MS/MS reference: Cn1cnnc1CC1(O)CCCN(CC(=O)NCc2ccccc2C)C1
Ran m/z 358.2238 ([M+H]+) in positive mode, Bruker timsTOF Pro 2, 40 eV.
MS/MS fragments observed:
257.1653 100.0
112.0762 90.3
105.0704 59.3
98.0717 28.2
191.1295 26.7
209.1400 12.2
261.1604 7.8
166.0980 6.3
108.0811 5.8
148.0876 5.5
CCS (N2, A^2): 188.8
